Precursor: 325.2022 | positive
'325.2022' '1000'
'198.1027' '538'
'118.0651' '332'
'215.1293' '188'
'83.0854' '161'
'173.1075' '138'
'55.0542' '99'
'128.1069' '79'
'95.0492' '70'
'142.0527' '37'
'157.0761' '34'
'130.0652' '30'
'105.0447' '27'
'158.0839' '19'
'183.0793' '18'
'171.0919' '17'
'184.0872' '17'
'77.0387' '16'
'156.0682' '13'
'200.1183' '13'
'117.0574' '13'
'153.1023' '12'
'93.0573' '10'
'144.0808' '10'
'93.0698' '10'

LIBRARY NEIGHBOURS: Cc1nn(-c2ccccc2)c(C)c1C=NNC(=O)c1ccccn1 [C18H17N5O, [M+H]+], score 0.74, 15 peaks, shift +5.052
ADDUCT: [M+H]+
FORMULA: C19H24N4O
SMILES: c1(C)c(C=NNC(=O)C2CCCCC2)c(C)nn1-c1ccccc1
INSTRUMENT: Orbitrap ID-X
COLLISION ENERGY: stepped or merged NCE 20/45/60
